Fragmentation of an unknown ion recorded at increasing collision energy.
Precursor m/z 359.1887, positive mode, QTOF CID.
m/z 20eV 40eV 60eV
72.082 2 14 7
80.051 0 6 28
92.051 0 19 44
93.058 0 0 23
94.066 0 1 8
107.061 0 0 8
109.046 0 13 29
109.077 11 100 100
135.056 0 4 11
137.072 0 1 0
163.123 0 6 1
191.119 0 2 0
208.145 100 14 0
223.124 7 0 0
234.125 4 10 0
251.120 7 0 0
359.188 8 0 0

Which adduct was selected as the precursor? [M+H]+. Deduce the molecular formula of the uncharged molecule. C19H23FN4O2. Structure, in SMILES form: CCCC(NC(=O)NCc1ccc(F)cc1)C(=O)NCc1cccnc1. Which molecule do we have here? 2-({[(4-fluorophenyl)methyl]carbamoyl}amino)-N-[(pyridin-3-yl)methyl]pentanamide.
